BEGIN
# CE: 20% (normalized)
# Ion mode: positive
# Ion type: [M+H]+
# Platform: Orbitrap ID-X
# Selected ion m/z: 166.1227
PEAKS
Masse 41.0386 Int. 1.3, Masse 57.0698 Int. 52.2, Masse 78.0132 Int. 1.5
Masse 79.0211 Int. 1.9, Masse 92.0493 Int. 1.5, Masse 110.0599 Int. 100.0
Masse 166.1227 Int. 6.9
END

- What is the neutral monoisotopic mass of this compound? 165.1154
- Which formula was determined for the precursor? C10H16NO+
- Major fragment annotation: 110.0599 C6H8NO+, 57.0698 C4H9+
- m/z 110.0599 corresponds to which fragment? C6H8NO+
- Characteristic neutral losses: C4H8 (butene) to 110.0599
- Key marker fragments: 57.0698 = butyl cation
- Formula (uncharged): C10H15NO
- Rings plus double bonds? 4
- Is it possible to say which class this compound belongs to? Phenol ethers
- Detected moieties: aniline nitrogen; benzene ring
- Assigned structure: CC(C)COc1ccccc1N
- Name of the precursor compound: 2-(2-methylpropoxy)aniline
